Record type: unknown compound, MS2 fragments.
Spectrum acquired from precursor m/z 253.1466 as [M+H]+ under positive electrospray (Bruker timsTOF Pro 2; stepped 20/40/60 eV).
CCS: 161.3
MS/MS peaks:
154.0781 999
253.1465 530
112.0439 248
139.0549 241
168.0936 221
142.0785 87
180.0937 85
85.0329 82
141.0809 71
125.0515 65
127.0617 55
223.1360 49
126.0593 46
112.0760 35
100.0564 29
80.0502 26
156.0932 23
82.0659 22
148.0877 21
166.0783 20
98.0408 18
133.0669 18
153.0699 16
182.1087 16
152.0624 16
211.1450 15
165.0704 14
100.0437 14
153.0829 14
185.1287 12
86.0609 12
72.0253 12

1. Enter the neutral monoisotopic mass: 252.1386
2. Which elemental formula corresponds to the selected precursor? C12H18FN4O+
3. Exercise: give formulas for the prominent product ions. 168.0936 C8H11FN3+, 154.0781 C7H9FN3+, 112.0439 C5H5FN2+
4. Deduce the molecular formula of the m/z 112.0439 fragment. C5H5FN2+
5. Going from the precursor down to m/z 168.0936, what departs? C4H7NO
6. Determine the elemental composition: C12H17FN4O
7. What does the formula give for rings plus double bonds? 6
8. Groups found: secondary amine, aniline nitrogen, pyrimidine, aryl fluoride
9. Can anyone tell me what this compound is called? 1-(6-ethyl-5-fluoropyrimidin-4-yl)-N-(oxetan-3-yl)azetidin-3-amine
10. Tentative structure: n1cnc(N2CC(NC3COC3)C2)c(F)c1CC
